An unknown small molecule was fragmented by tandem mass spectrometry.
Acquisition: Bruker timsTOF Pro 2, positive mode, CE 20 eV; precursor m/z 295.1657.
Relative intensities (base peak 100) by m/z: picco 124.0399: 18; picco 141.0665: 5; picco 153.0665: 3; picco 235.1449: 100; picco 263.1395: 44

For [M+H]+ the neutral molecule weighs 295.1657 - 1.0073 = 294.1584.
Against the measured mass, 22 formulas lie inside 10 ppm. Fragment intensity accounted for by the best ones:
C15H22N2O4 +1.6 ppm, 100%
C9H23N6O3P +5.1 ppm, 87%
C8H19FN8O3 +6.8 ppm, 87%
Consensus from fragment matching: C15H22N2O4 (+1.6 ppm error, RDBE 6).
Proposed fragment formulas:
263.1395 C14H19N2O3+, loss of methanol (CH4O)
235.1449 C13H19N2O2+, loss of C2H4O2
153.0665 C7H9N2O2+, loss of C8H14O2
141.0665 C6H9N2O2+, loss of C9H14O2
124.0399 C6H6NO2+, loss of C9H17NO2
Fragment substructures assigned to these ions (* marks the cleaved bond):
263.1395 *C(=O)C1(CNC(=O)c2c(C)noc2C)CCCCC1
235.1449 *C1(CNC(=O)c2c(C)noc2C)CCCCC1
153.0665 *CNC(=O)c1c(C)noc1C
141.0665 *NC(=O)c1c(C)noc1C
Identified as COC(=O)C1(CNC(=O)c2c(C)noc2C)CCCCC1 (molecular formula C15H22N2O4).
